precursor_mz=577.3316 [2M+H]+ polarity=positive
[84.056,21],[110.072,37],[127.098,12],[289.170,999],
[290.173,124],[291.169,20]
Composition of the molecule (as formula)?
C12H24N4O2S
Assign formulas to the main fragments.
110.072 C5H8N3+
Structure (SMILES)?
CC(NS(=O)(=O)CC(C)C(C)(C)C)c1nncn1C
MS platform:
Bruker timsTOF Pro 2
Energy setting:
40 eV
Collision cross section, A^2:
235.7
